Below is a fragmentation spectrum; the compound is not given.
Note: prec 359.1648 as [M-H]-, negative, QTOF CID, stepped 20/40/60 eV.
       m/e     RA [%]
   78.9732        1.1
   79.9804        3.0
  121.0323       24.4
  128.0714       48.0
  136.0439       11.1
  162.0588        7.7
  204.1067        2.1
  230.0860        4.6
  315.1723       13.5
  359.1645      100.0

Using [M-H]-, the arithmetic 359.1648 + 1.0073 gives 360.1721 Da for M.
67 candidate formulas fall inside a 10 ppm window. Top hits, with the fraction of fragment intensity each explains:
C16H28N2O5S +0.5 ppm, 100%
C14H30F2N2O2S2 +1.1 ppm, 100%
C10H29N6O4PS +3.4 ppm, 100%
Result: C16H28N2O5S (+0.5 ppm, RDBE 4). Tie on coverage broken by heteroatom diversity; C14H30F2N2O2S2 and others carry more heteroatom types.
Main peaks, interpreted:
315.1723 C15H27N2O3S-, loss of carbon dioxide (CO2)
162.0588 C6H12NO2S-, loss of C10H15NO3
136.0439 C4H10NO2S-, loss of C12H17NO3
128.0714 C6H10NO2-, loss of C10H17NO3S
121.0323 C4H9O2S-, loss of C12H18N2O3
Best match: 1-[1-(butane-1-sulfonyl)piperidine-4-carbonyl]piperidine-2-carboxylic acid (C16H28N2O5S), SMILES CCCCS(=O)(=O)N1CCC(C(=O)N2CCCCC2C(=O)O)CC1
